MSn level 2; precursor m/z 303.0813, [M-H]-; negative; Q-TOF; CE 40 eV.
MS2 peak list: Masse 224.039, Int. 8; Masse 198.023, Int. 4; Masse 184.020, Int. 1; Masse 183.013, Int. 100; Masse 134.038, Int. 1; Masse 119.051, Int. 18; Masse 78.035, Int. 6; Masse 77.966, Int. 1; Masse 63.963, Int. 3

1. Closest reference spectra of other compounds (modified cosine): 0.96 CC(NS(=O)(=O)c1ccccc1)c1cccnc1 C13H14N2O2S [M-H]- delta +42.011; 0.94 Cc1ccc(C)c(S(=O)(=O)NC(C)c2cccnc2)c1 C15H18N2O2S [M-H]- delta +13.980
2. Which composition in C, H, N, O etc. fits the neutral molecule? C15H16N2O3S
3. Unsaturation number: 9
4. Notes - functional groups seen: sulfonamide; benzene ring; pyridine
5. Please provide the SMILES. CC(NS(=O)(=O)c1ccc2c(c1)CCO2)c1cccnc1
